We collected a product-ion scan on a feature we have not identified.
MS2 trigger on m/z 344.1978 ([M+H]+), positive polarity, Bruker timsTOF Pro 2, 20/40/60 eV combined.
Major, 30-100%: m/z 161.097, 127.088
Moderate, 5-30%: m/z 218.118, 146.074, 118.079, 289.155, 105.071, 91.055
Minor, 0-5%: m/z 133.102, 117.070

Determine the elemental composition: C19H25N3O3
Molecular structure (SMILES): C#CCNC(=O)CCNC(=O)CNC(=O)c1ccc(C(C)(C)C)cc1
Which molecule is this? 3-{2-[(4-tert-butylphenyl)formamido]acetamido}-N-(prop-2-yn-1-yl)propanamide
